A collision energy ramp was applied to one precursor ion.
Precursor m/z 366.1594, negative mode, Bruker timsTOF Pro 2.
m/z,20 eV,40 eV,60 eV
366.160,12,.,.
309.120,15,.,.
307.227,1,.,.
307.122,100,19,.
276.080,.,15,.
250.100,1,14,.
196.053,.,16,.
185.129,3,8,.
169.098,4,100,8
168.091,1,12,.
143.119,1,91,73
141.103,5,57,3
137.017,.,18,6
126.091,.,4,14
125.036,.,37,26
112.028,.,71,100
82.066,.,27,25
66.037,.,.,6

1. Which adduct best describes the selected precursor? [M-H]-
2. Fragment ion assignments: 307.122 C16H20ClN2O2-; 276.080 C15H15ClNO2-; 250.100 C14H17ClNO-; 196.053 C10H11ClNO-; 169.098 C8H13N2O2-; 143.119 C7H15N2O-; 141.103 C7H13N2O-; 137.017 C8H6Cl-
3. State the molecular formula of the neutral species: C18H26ClN3O3
4. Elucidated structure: CNC(=O)C(CC(C)C)NC(=O)CC(NC(C)=O)c1ccc(Cl)cc1
